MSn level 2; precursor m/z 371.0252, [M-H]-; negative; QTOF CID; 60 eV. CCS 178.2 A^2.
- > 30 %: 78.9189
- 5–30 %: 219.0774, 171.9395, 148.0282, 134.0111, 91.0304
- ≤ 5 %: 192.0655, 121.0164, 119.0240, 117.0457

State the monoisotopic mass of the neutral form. 372.0321
Assigned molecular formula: C14H17BrN2O5
Molecular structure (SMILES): O=C(O)CCN(CC1CCCO1)C(=O)c1c[nH]c(=O)c(Br)c1
